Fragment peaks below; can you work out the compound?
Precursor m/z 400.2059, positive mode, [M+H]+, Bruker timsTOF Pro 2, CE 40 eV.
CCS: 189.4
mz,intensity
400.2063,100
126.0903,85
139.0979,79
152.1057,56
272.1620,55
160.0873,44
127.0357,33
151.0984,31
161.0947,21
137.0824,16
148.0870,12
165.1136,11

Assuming [M+H]+, what neutral mass results? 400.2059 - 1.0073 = 399.1986 Da.
My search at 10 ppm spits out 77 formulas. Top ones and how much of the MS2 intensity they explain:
C15H29N9S2 -0.3 ppm, 87%
C20H23F2N7 +0.8 ppm, 100%
C17H24F3N7O -2.1 ppm, 100%
C12H27F2N9O2S +2.4 ppm, 88%
C19H28ClF2N5 -3.8 ppm, 87%
Equal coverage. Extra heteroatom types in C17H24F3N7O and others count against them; C20H23F2N7 stands (+0.8 ppm, RDBE 12).
My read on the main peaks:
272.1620 C13H18N7+, loss of C7H6F2
160.0873 C9H10N3+, loss of C11H14F2N4
151.0984 C7H11N4+, loss of C13H13F2N3
139.0979 C6H11N4+, loss of C14H13F2N3
127.0357 C7H5F2+, loss of C13H19N7
ID: CN(Cc1ccc(F)c(F)c1)c1nnc(C2CCN(c3ncccn3)CC2)n1C  FORMULA: C20H23F2N7
